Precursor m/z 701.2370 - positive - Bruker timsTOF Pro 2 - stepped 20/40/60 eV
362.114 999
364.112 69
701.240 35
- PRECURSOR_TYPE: [2M+Na]+
- Which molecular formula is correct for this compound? C17H22ClNO4
